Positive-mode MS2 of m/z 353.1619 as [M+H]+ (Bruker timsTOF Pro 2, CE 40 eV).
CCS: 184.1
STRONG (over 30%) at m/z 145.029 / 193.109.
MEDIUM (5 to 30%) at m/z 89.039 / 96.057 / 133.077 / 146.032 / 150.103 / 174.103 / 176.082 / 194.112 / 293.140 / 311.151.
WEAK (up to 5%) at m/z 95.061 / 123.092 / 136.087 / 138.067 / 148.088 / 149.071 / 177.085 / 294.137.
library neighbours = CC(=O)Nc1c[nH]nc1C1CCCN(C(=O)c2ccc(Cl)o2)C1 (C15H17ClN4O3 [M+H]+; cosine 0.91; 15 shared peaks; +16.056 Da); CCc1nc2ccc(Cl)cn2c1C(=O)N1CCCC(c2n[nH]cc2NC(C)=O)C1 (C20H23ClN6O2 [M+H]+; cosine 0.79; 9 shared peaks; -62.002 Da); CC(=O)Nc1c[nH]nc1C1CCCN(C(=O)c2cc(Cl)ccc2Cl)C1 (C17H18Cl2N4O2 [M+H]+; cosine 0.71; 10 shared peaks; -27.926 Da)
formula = C19H20N4O3
rdbe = 12
smiles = CC(=O)Nc1c[nH]nc1C1CCCN(C(=O)c2cc3ccccc3o2)C1
